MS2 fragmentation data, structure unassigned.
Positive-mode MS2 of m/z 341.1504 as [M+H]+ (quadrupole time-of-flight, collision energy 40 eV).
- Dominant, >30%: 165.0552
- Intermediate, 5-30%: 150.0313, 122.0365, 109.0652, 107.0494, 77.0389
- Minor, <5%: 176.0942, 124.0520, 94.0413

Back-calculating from [M+H]+, 341.1504 - 1.0073 yields a neutral mass of 340.1431 Da.
62 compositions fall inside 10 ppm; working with C19H20N2O4 (+2.4 ppm; RDBE 11).
What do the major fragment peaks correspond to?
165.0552 C9H9O3+, loss of C10H12N2O
150.0313 C8H6O3+, loss of C11H15N2O
122.0365 C7H6O2+, loss of C12H15N2O2
107.0494 C7H7O+, loss of C12H14N2O3
77.0389 C6H5+, loss of C13H16N2O4; phenyl
Substructure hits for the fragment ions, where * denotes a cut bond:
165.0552 *C(=O)c1cc(OC)ccc1OC
These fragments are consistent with 2,5-dimethoxy-N-(1-methyl-2-oxo-1,2,3,4-tetrahydroquinolin-6-yl)benzamide, C19H20N2O4 (COc1ccc(OC)c(C(=O)Nc2ccc3c(c2)CCC(=O)N3C)c1).
